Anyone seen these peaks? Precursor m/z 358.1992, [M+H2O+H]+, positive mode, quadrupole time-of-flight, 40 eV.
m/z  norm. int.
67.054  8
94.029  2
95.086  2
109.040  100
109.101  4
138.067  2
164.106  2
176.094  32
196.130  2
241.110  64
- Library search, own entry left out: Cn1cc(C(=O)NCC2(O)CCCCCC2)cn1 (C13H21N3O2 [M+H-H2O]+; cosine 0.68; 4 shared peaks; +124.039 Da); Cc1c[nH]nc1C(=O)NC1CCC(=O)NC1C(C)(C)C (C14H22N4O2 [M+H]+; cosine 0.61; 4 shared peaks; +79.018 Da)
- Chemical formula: C17H21N7O
- Assigned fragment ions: 176.094 C8H10N5+, 109.040 C5H5N2O+
- Give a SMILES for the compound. Cc1cc(C(=O)Nc2cccc(-c3nnnn3C)c2)nn1C(C)(C)C
